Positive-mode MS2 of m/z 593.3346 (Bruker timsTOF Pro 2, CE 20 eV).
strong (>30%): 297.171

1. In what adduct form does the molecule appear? [2M+H]+
2. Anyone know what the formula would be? C17H20N4O
3. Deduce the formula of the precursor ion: C34H41N8O2+
